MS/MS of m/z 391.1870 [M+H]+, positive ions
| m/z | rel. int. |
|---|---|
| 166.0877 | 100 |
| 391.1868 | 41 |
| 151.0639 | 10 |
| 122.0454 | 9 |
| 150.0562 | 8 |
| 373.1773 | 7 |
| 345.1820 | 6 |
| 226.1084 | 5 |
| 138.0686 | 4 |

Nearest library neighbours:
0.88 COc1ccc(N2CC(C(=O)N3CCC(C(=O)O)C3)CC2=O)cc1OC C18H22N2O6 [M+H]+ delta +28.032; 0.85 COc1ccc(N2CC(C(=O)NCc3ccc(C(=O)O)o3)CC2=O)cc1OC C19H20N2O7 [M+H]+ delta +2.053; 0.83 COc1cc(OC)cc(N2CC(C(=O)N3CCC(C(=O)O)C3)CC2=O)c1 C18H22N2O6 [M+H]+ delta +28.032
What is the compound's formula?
C20H26N2O6
Fragmentation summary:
373.1773 C20H25N2O5+; 345.1820 C19H25N2O4+; 166.0877 C9H12NO2+; 151.0639 C8H9NO2+; 150.0562 C8H8NO2+
Which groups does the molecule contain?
carboxylic acid; amide; lactam; methoxy; benzene ring
Candidate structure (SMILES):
COc1ccc(N2CC(C(=O)NC3CCC(C(=O)O)CC3)CC2=O)cc1OC
MS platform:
Bruker timsTOF Pro 2
Collision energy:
20/40/60 eV combined
CCS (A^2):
205.9
